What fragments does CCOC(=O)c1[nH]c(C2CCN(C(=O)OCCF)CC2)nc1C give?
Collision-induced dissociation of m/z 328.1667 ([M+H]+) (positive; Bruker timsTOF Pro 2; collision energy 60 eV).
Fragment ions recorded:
MAJOR [above 30% of base peak] | 175.087,147.092,147.056,132.069,93.054,92.050
MODERATE [5-30%] | 218.093,190.098,161.071,149.072,146.084,135.056,131.061,120.082,120.069,119.061,106.066,94.066,79.055,77.040
Ion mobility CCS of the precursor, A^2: 173.8
